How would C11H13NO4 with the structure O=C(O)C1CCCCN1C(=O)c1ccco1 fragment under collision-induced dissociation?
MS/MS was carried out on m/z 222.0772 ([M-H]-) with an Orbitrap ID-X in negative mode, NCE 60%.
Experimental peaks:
41.003:33 41.998:17 49.008:10 65.003:12 66.011:100 67.018:82 82.006:2 95.013:33 108.045:2 132.045:2 160.076:6 178.087:10
